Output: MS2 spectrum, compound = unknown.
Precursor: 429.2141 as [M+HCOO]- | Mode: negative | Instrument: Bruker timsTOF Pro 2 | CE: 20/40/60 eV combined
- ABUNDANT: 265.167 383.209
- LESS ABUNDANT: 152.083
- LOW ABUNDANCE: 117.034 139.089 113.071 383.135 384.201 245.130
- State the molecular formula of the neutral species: C21H28N4O3
- Which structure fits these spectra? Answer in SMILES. CCc1nn(C)c(OC)c1CNC(=O)C1CCCN1C(=O)Cc1ccccc1
